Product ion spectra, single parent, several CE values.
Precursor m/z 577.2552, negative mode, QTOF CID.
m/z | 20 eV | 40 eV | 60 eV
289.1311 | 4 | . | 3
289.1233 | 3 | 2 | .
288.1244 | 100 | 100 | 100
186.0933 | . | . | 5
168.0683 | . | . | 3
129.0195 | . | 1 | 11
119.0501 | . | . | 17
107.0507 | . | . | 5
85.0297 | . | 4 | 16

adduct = [2M-H]-
formula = C16H19NO4
smiles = CC1CN(C(=O)C2CC2C(=O)O)CC(c2ccccc2)O1
name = 2-(2-methyl-6-phenylmorpholine-4-carbonyl)cyclopropane-1-carboxylic acid
